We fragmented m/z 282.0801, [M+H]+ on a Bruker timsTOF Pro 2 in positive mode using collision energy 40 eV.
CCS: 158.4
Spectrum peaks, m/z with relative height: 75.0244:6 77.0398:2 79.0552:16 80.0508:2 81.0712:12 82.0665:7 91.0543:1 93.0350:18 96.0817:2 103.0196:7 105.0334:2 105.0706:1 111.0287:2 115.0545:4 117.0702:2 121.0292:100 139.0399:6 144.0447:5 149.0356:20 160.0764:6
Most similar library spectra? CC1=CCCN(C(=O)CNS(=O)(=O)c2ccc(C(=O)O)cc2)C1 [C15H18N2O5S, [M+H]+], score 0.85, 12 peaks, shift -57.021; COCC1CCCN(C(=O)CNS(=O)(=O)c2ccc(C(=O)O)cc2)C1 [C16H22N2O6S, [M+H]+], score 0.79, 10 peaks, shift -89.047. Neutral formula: C13H15NO4S. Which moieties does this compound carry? carboxylic acid, sulfonamide, benzene ring. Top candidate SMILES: C=CCN(CC=C)S(=O)(=O)c1ccc(C(=O)O)cc1.
